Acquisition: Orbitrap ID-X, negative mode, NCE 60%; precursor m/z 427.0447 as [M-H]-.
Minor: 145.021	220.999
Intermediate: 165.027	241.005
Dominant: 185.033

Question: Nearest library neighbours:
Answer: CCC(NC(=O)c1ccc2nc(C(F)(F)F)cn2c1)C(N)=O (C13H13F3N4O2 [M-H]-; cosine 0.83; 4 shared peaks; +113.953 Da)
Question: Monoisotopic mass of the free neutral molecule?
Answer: 428.0530
Question: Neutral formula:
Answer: C18H10F6N4S
Question: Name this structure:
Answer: Antitumor Compound 1
Question: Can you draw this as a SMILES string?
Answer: FC(F)(F)c1ccc(Nc2nc(-c3c(C(F)(F)F)nc4ccccn34)cs2)cc1
